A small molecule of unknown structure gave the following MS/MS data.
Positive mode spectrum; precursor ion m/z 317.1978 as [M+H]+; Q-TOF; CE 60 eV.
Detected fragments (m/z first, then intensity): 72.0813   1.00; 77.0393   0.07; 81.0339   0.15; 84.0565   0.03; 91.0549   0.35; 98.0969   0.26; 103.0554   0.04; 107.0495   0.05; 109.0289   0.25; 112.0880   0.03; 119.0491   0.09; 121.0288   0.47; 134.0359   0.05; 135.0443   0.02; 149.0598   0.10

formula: C17H24N4O2
smiles: CCN(Cc1nnc(C)n1CC)CC1COc2ccccc2O1
